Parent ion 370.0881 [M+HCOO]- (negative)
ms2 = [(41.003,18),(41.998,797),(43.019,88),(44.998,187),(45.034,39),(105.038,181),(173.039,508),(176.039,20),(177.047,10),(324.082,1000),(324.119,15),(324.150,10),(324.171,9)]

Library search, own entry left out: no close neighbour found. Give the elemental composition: C14H16FN3O3S. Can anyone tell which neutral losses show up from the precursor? CH2O2 (formic acid from the adduct) to 324.082. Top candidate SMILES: CCOCCSc1nnc(CNC(=O)c2ccc(F)cc2)o1. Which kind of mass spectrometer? Orbitrap ID-X, MSn scans merged into one pseudo-MS2. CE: stepped or merged NCE 15/20/40/60.
